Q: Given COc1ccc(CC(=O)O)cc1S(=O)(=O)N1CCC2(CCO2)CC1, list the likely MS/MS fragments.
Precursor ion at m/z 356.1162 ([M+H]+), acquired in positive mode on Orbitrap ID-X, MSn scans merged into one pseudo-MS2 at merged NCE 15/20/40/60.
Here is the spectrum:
- 258.0431:100
- 247.0272:59
- 229.0167:37
- 181.0496:23
- 137.0597:15
- 107.0490:28
- 105.0334:14
- 95.0490:29
- 91.0541:39
- 89.0385:29
- 79.0541:62
